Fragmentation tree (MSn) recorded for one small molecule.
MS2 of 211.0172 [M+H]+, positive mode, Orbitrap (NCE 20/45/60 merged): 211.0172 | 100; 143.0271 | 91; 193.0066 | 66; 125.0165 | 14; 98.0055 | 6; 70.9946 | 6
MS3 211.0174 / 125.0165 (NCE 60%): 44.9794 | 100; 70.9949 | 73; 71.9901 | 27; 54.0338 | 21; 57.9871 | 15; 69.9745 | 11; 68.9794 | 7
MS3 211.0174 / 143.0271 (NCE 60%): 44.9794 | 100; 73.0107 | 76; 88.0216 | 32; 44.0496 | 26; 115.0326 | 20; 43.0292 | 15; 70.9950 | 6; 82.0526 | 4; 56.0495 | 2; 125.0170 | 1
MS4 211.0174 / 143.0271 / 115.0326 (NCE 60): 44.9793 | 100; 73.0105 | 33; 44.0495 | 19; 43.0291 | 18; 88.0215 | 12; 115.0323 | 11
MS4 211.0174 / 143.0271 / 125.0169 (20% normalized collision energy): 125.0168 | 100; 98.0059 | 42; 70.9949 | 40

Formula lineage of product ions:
C8H7N2O3S+, minus C3H2O3 gives C5H5N2S+
Which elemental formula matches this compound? C8H6N2O3S. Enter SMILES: s1cc(C)n2c(=O)c(C(=O)O)cnc12.
